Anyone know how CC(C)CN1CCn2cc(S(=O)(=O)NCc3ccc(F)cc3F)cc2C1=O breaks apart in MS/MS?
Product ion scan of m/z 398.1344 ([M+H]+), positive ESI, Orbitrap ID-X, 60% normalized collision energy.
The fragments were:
Large (above 30% of base peak): 127.0354 [C7H5F2+]
Medium (5-30%): 199.0171 [C7H7N2O3S+]	137.0710 [C7H9N2O+]	151.0502	57.0699 [C4H9+]	109.0760 [C6H9N2+]	136.0632 [C7H8N2O+]
Small (below 5%): 80.0495 [C5H6N+]
